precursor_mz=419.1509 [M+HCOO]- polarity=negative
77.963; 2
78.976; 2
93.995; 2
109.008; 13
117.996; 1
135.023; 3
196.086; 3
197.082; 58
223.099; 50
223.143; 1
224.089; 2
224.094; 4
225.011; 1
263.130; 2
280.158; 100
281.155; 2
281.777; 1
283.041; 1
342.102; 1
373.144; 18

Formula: C17H22N6O2S
Neutral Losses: CH2O2 (formic acid from the adduct) to 373.144
Smiles: CNS(=O)(=O)NC1CCN(c2nc3cc(C)nn3c3ccccc23)CC1
Name: methyl[(1-{2-methylpyrazolo[1,5-a]quinazolin-5-yl}piperidin-4-yl)sulfamoyl]amine
Instrument: Bruker timsTOF Pro 2
Collision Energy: 40 eV
Ccs: 275.2
